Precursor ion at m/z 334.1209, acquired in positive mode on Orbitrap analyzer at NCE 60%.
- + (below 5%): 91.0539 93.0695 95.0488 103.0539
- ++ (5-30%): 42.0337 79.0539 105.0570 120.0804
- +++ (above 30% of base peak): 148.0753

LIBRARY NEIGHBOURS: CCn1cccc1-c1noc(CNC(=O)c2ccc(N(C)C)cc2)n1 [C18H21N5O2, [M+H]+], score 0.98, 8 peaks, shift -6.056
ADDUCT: [M+H]+
FORMULA: C16H19N3O3S
FRAGMENTS: 148.0753 C9H10NO+, 120.0804 C8H10N+, 79.0539 C6H7+
SMILES: CCOC(=O)c1sc(NC(=O)c2ccc(N(C)C)cc2)nc1C
